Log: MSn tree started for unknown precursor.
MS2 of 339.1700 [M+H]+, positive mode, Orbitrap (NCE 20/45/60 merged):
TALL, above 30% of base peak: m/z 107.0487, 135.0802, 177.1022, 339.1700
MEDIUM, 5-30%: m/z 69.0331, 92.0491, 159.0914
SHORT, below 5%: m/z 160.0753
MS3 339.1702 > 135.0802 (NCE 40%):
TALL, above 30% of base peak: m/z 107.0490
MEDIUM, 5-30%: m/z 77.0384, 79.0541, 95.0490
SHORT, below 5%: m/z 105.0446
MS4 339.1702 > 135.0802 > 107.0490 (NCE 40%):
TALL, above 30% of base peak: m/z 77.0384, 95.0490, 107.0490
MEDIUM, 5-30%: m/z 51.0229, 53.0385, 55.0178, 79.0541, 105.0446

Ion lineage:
C20H23N2O3+ -(C11H12N2O2)-> C9H11O+ -(C2H4)-> C7H7O+
Proposed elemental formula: C20H22N2O3
2D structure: CCOc1ccc(CC(=O)Nc2cccc(N3CCCC3=O)c2)cc1
